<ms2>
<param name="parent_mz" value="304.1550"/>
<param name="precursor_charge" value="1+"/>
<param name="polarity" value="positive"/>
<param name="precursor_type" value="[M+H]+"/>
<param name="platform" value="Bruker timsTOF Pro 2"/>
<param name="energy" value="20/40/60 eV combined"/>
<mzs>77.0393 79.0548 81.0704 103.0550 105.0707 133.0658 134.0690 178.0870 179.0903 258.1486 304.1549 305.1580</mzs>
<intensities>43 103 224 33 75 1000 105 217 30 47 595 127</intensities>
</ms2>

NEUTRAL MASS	303.1471
FORMULA	C17H21NO4
RDBE	8
SMILES	O=C(Cc1ccc2c(c1)CCO2)NC1CCC(C(=O)O)CC1
